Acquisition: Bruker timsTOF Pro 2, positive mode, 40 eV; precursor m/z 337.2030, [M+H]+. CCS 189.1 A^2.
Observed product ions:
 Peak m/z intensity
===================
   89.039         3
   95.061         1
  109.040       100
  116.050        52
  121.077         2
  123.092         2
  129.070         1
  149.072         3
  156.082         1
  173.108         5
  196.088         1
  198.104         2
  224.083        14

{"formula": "C20H24N4O", "name": "1-tert-butyl-N-[(3-cyanophenyl)methyl]-5-methyl-N-(prop-2-en-1-yl)-1H-pyrazole-3-carboxamide", "smiles": "C=CCN(Cc1cccc(C#N)c1)C(=O)c1cc(C)n(C(C)(C)C)n1"}
